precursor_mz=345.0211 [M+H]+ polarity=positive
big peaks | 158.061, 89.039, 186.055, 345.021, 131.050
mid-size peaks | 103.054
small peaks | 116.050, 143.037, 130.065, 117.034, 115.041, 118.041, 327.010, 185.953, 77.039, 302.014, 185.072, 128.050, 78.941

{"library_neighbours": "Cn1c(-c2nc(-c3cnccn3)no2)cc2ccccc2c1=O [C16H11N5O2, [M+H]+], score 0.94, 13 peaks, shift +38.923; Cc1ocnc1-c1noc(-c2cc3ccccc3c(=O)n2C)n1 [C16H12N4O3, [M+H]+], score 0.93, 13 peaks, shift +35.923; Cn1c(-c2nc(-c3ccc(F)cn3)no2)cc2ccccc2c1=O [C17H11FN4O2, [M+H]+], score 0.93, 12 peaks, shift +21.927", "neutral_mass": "344.0135", "formula": "C15H9ClN4O2S", "fragments": "158.061 C10H8NO+, 130.065 C9H8N+, 116.050 C8H6N+", "groups": "benzene ring, pyridine, thiazole, aryl chloride", "smiles": "Cn1c(-c2nc(-c3ncsc3Cl)no2)cc2ccccc2c1=O", "instrument": "Bruker timsTOF Pro 2", "collision_energy": "20/40/60 eV combined", "ccs": "177.3"}
